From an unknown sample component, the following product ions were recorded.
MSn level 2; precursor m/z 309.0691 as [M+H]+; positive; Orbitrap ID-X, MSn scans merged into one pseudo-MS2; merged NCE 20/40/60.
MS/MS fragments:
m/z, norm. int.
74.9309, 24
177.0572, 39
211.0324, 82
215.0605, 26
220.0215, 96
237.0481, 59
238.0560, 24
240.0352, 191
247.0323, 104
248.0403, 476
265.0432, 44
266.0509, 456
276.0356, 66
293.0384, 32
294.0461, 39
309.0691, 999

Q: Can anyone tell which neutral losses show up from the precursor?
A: CH3 (a methyl radical) to 294.0461
Q: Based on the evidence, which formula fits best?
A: C17H12N2O2S
Q: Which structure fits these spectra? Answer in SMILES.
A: C(#N)c1c(-c2cccs2)cc(-c2cccc(OC)c2)[nH]c1=O
